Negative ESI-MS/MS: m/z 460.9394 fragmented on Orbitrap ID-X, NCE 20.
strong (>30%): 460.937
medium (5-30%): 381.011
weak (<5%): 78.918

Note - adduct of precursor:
[M-H]-
Anyone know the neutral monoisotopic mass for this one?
461.9466
MolecularFormula:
C20H16Br2O3
Characteristic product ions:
78.918 = bromide
Functional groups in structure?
ketone, phenol, benzene ring, aryl bromide
Name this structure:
Histone Acetyltransferase Inhibitor II
Proposed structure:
O=C1C(=Cc2ccc(O)c(Br)c2)CCCC1=Cc1ccc(O)c(Br)c1
